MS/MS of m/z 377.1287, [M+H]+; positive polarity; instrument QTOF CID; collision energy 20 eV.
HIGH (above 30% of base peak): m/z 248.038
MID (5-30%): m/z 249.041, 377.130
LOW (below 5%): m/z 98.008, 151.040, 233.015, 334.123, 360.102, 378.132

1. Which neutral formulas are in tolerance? C9H22ClFN8O3S (+1.6 ppm), C17H20N4O4S (+2.4 ppm), C13H19F2N6O3P (-2.7 ppm), C20H22FO4P (-6.8 ppm), C11H25ClN4O6S (+8.2 ppm); 129 CHNOPSFCl formulas within 10 ppm
2. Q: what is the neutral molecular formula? C17H20N4O4S
3. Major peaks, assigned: 334.123 C16H20N3O3S+, 248.038 C12H10NO3S+
4. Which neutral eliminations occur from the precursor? CHNO (isocyanic acid) to 334.123
5. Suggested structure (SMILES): O=C(N)NC1CCN(C(=O)c2ccc(OCc3cscn3)c(OC)c2)C1
